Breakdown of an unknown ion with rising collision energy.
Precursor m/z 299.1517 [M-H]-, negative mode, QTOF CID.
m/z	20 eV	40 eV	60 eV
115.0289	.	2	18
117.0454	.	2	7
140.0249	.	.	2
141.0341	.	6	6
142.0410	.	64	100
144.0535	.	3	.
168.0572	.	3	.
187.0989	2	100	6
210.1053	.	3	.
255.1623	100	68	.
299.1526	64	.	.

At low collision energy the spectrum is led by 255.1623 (C15H19N4-); at high energy, 142.0410 (C8H4N3-) takes over.
{"fragments": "255.1623 C15H19N4-; 187.0989 C10H11N4-; 142.0410 C8H4N3-", "formula": "C16H20N4O2", "smiles": "CN(C)c1nc(N2CCCC(C(=O)O)C2)nc2ccccc12"}
